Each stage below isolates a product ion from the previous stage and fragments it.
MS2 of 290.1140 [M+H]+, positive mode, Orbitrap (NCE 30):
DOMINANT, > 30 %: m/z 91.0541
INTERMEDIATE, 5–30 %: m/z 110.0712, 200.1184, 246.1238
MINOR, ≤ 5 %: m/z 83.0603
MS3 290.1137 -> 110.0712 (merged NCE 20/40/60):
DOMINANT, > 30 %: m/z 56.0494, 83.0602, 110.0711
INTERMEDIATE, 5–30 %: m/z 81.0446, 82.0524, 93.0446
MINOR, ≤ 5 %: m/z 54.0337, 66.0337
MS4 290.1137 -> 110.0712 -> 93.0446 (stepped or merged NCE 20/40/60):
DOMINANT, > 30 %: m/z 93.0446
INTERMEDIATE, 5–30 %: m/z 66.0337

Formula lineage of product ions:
C14H16N3O4+ -(C9H8O4)-> C5H8N3+ -(H3N)-> C5H5N2+
Formula: C14H15N3O4
Class: Carboxylic acids and derivatives / Amino acids, peptides, and analogues
Smiles: O=C(NC(Cc1cnc[nH]1)C(=O)O)OCc1ccccc1
Name: Z-His-OH
